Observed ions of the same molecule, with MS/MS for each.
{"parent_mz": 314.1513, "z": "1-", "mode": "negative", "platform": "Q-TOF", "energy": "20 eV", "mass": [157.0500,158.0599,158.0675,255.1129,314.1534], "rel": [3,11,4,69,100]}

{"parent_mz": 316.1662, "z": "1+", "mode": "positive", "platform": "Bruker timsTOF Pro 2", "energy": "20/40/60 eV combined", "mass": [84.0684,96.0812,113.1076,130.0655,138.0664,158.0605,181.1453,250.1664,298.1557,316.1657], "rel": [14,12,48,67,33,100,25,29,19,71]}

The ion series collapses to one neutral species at 315.1586 from 314.1513 as [M-H]-; 315.1589 from 316.1662 as [M+H]+.
Question: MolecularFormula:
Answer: C17H21N3O3
Question: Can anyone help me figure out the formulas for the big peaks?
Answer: from the [M-H]- precursor, 255.1129 C15H15N2O2-; 158.0599 C10H8NO-
Question: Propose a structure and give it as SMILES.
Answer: NC(=O)CC1(O)CCCN(Cc2cc3ccccc3[nH]c2=O)C1
